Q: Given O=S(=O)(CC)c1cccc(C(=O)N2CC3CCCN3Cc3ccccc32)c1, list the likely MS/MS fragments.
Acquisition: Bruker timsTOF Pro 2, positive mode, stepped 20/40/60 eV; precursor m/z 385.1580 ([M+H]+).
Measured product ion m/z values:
strong (>30%): 197.027 385.159
medium (5-30%): 84.081 104.026 122.990 141.001 168.996 169.032 172.112 187.123 188.131 367.146
weak (<5%): 91.054 113.006 118.066 120.081 132.045 144.081 199.025 302.085
